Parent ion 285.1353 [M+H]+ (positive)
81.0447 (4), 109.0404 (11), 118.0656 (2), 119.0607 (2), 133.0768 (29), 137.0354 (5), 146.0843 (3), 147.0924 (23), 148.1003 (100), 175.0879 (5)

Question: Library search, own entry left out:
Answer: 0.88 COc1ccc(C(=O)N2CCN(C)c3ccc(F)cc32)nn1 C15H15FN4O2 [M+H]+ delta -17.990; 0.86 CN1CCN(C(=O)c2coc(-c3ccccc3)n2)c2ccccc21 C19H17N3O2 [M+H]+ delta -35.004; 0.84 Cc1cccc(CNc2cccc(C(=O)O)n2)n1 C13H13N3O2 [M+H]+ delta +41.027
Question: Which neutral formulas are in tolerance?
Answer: C12H25FO2S2 (+0.1 ppm), C15H16N4O2 (+2.5 ppm), C11H24O6S (-4.7 ppm), C11H22ClFN2O3 (-8.0 ppm), C12H20N4O2S (-9.4 ppm); 25 CHNOPSFCl formulas within 10 ppm
Question: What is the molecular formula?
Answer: C15H16N4O2
Question: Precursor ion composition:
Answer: C15H17N4O2+
Question: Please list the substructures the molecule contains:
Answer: amide, methoxy, aniline nitrogen, benzene ring
Question: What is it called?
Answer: 1-(6-methoxypyridazine-3-carbonyl)-4-methyl-1,2,3,4-tetrahydroquinoxaline
Question: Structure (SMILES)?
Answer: COc1ccc(C(=O)N2CCN(C)c3ccccc32)nn1
Question: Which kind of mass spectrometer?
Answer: Bruker timsTOF Pro 2
Question: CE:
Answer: 40 eV
Question: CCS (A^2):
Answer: 162.8
